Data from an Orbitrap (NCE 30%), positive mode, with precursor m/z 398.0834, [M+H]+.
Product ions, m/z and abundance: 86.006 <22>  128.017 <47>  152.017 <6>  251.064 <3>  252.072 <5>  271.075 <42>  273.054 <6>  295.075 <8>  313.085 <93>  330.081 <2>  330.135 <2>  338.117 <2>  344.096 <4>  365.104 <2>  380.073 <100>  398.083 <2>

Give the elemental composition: C19H16ClN5OS
Annotated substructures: alcohol, aniline nitrogen, benzene ring, thiazole, pyrimidine, aryl chloride, alkyne
Elucidated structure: CC(O)(C#Cc1ccc2c(c1)N(c1nc(N)ncc1Cl)CC2)c1nccs1
